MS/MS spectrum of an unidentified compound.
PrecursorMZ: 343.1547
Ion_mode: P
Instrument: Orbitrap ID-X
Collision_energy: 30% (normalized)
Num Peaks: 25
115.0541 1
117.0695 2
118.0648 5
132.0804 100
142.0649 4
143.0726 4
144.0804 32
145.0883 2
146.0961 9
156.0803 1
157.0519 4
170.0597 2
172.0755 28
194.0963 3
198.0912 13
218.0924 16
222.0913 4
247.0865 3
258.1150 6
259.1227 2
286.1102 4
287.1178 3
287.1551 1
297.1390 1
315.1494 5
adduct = [M+H]+
neutral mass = 342.1481
precursor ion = C21H19N4O+
fragments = 172.0755 C11H10NO+, 144.0804 C10H10N+, 143.0726 C10H9N+, 142.0649 C10H8N+
formula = C21H18N4O
rdbe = 15
groups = amide; benzene ring
smiles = CCc1c(C(=O)Nc2ccc3ccccc3c2)nnn1-c1ccccc1
